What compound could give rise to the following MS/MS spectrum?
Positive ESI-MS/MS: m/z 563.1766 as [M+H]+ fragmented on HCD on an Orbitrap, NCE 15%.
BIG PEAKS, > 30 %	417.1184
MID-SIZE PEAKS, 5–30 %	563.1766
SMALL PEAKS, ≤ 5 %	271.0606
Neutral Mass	562.1686
Neutral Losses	C6H10O4 (an anhydro-deoxyhexose) to 417.1184
Formula	C27H30O13
Np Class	Shikimates and Phenylpropanoids / Isoflavonoids
Smiles	CC1OC(Oc2ccc(-c3coc4cc(OC5OC(C)C(O)C(O)C5O)cc(O)c4c3=O)cc2)C(O)C(O)C1O
